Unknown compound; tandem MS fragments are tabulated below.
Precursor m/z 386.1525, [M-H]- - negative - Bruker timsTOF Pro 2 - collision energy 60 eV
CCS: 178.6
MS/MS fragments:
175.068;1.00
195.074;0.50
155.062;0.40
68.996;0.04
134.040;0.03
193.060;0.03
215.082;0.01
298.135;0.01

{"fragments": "195.074 C10H9F2N2-, 175.068 C10H8FN2-, 68.996 CF3-", "formula": "C18H24F3N3OS", "rdbe": "7", "groups": "amide; thioether; pyrimidine; trifluoromethyl", "smiles": "CSC1CCCC(NC(=O)C2CCc3nc(C)nc(C(F)(F)F)c3C2)C1"}
